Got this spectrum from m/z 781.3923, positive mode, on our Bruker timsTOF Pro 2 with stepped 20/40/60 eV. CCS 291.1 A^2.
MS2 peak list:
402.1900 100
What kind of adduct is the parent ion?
[2M+Na]+
What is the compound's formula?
C21H25N5O2
